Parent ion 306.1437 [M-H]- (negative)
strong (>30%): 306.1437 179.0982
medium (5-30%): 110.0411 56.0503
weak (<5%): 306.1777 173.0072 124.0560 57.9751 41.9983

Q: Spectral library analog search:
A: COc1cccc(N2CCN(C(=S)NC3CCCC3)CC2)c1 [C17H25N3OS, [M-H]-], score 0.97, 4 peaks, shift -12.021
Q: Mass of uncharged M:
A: 307.1518
Q: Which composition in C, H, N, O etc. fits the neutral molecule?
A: C16H22FN3S
Q: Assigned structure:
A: Fc1ccc(N2CCN(C(=S)NC3CCCC3)CC2)cc1
Q: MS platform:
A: Orbitrap ID-X, MSn scans merged into one pseudo-MS2
Q: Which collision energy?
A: NCE 20/30/40/60 merged
